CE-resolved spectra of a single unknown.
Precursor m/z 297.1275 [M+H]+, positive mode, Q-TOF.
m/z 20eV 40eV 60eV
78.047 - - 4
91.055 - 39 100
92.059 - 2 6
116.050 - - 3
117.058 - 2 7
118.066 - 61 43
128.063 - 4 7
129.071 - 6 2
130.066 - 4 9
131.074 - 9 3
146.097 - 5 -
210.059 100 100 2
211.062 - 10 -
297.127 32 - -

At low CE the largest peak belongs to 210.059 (C10H12NO2S+); by high CE, 91.055 (C7H7+) is largest.
{"fragments": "210.059 C10H12NO2S+; 118.066 C8H8N+; 91.055 C7H7+", "formula": "C14H20N2O3S", "smiles": "C1CCS(=O)(=O)N1c1cccc(CNC2CCOC2)c1", "name": "2-(3-{[(oxolan-3-yl)amino]methyl}phenyl)-1lambda6,2-thiazolidine-1,1-dione"}
